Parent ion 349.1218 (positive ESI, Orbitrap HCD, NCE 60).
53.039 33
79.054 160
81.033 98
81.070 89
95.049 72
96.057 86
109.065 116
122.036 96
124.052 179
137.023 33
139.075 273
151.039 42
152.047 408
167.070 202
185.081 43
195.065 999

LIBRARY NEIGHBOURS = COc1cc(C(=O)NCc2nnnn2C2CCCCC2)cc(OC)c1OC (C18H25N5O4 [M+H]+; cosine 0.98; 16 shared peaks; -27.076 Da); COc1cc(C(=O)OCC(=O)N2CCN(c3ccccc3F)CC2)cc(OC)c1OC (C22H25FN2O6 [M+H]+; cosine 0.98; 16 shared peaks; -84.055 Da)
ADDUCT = [M+H]+
CANDIDATE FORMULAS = C17H20N2O4S (+0.4 ppm), C20H16F4O (+2.3 ppm), C9H20Cl2F2N8 (-3.1 ppm); 50 CHNOPSFCl formulas within 5 ppm
FORMULA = C17H20N2O4S
RDBE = 9
GROUPS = amide; methoxy; benzene ring; thiazole
SMILES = COc1cc(C(=O)Nc2nc3c(s2)CCCC3)cc(OC)c1OC
